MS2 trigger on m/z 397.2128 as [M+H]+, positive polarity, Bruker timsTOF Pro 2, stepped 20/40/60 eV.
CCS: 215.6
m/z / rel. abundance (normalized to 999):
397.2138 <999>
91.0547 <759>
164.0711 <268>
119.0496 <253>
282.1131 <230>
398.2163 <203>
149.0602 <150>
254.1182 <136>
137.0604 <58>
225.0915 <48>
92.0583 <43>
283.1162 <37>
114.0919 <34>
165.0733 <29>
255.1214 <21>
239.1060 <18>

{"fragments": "282.1131 C17H16NO3+; 164.0711 C9H10NO2+; 149.0602 C9H9O2+; 119.0496 C8H7O+; 91.0547 C7H7+", "formula": "C23H28N2O4", "rdbe": "11", "groups": "amide, tertiary amine, benzene ring, morpholine", "smiles": "CC1CN(Cc2ccc(C(=O)NCc3ccc4c(c3)OCCO4)cc2)CC(C)O1"}
